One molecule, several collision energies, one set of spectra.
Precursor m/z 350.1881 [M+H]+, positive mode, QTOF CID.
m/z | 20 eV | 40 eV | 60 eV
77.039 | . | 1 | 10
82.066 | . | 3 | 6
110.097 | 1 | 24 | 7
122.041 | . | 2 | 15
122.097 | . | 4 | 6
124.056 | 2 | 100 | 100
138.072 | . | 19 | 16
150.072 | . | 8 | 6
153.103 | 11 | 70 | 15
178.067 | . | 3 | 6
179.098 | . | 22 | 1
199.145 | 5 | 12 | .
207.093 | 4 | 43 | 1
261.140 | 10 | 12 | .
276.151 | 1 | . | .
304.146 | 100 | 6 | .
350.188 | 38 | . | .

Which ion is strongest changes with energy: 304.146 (C16H19FN3O2+) at the low end, 124.056 (C7H7FN+) at the high end.
formula: C18H24FN3O3
smiles: CCOC(=O)NC1CCN(C2CCN(c3ccccc3F)C2=O)CC1
